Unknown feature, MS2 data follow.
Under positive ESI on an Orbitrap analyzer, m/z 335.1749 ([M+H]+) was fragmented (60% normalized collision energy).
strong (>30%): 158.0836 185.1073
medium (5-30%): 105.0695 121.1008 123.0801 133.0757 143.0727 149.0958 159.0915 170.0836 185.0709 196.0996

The [M+H]+ assignment implies a neutral mass of 335.1749 - 1.0073 = 334.1676 Da.
Taking C21H22N2O2 from the 19 candidates at 5 ppm (-1.5 ppm error, RDBE 12).
Candidate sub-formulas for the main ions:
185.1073 C12H13N2+, loss of C9H10O2
185.0709 C11H9N2O+, loss of C10H14O
170.0836 C11H10N2+, loss of C10H13O2
159.0915 C10H11N2+, loss of C11H12O2
158.0836 C10H10N2+, loss of C11H13O2
149.0958 C10H13O+, loss of C11H10N2O
123.0801 C8H11O+, loss of C13H12N2O
121.1008 C9H13+, loss of C12H10N2O2
105.0695 C8H9+, loss of C13H14N2O2
Annotation: Cc1ccc2cccc(NC(=O)C(C)Oc3ccc(C)c(C)c3)c2n1, C21H22N2O2
